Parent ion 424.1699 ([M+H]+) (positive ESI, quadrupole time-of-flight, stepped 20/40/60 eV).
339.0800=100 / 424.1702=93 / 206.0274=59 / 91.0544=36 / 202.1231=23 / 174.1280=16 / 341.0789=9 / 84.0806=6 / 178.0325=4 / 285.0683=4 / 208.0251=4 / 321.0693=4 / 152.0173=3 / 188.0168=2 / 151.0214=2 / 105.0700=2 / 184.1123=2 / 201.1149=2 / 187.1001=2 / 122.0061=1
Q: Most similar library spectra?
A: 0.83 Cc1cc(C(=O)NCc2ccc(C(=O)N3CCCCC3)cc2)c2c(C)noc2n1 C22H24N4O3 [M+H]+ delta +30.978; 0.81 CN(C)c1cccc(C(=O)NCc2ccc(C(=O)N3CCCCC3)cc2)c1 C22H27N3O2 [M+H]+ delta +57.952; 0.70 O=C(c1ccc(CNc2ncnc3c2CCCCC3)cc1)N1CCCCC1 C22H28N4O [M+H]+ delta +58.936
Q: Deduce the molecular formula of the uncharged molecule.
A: C23H25N3O3S
Q: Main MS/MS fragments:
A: 339.0800 C18H15N2O3S+; 206.0274 C10H8NO2S+; 91.0544 C7H7+
Q: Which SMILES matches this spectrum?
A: O=C1CCSc2ccc(C(=O)NCc3ccc(C(=O)N4CCCCC4)cc3)cc2N1
